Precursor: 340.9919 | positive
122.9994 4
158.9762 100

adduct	[M+H]+
formula	C14H10Cl2N2O2S
fragments	158.9762 C7H5Cl2+, 122.9994 C7H4Cl+
groups	carboxylic acid; benzene ring; thiophene; pyrazole; aryl chloride
smiles	Cc1nn(Cc2ccc(Cl)cc2Cl)c2sc(C(=O)O)cc12
instrument	Orbitrap ID-X
collision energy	NCE 60%
